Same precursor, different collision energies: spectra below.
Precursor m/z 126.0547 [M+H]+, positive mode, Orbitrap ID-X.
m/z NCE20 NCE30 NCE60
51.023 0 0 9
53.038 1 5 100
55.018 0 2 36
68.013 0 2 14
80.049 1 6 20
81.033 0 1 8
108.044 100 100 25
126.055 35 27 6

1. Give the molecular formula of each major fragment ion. 108.044 C6H6NO+; 80.049 C5H6N+
2. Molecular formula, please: C6H7NO2
3. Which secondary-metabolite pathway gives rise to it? Alkaloids; Nicotinic acid alkaloids; Pyridine alkaloids
4. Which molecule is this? 6-(hydroxymethyl)pyridin-3-ol
5. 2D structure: c1cc(CO)ncc1O
